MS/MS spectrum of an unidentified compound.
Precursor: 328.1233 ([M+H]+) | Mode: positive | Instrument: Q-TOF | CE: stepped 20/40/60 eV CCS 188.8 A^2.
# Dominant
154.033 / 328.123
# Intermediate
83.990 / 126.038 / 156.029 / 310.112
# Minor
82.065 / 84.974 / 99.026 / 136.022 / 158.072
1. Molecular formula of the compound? C16H17N5OS
2. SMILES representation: CC(C)c1nc(C(=O)Nc2cccc(-c3ncn(C)n3)c2)cs1
